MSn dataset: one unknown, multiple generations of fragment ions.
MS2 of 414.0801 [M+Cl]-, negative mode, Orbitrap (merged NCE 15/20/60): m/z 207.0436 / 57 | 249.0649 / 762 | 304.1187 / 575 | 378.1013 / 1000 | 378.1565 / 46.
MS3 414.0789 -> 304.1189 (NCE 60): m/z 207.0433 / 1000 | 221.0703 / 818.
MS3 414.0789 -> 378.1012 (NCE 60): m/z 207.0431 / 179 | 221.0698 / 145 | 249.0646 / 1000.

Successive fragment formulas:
C19H17ClN5O2S- -(ClH)-> C19H16N5O2S-
1. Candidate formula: C19H17N5O2S
2. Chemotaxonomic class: Phenylpyridines
3. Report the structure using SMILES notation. N#Cc1c(N)nc(SCC(N)=O)c(C#N)c1-c1ccc(OCC2CC2)cc1
4. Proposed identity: BAY 60-6583
